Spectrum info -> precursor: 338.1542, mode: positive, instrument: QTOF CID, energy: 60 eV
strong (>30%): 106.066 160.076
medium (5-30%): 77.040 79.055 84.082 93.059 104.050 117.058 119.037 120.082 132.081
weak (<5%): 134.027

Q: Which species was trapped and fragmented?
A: [M+H]+
Q: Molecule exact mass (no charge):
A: 337.1460
Q: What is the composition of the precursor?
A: C16H24N3O3S+
Q: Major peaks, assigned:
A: 160.076 C10H10NO+; 132.081 C9H10N+; 120.082 C8H10N+; 119.037 C7H5NO+; 117.058 C8H7N+; 106.066 C7H8N+; 104.050 C7H6N+; 77.040 C6H5+
Q: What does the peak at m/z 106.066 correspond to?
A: C7H8N+
Q: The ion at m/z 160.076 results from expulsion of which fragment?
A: C6H14N2O2S
Q: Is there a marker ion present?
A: 77.040 = phenyl
Q: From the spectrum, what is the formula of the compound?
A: C16H23N3O3S
Q: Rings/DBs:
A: 7
Q: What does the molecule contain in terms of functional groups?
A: lactam, sulfonamide, benzene ring, pyrrolidine
Q: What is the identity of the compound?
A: N-ethyl-N-(2-oxo-1-phenylpyrrolidin-3-yl)pyrrolidine-1-sulfonamide
Q: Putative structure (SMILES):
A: CCN(C1CCN(c2ccccc2)C1=O)S(=O)(=O)N1CCCC1
